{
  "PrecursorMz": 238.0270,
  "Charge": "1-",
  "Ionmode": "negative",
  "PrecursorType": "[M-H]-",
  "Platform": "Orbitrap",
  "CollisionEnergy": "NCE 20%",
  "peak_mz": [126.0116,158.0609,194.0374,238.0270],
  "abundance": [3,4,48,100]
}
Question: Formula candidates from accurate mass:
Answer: C9H6FN3O4 (+0.2 ppm), C6H11Cl2N5O (+0.9 ppm), C9H12ClF2NS (-1.8 ppm), C10H10NO4P (-2.0 ppm), C11H10ClNO3 (-2.7 ppm); 10 CHNOPSFCl formulas within 5 ppm
Question: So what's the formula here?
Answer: C11H10ClNO3
Question: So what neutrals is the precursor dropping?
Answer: CO2 (carbon dioxide) to 194.0374
Question: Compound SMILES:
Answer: c1c(NC(=O)C2CC2)ccc(C(=O)O)c1Cl
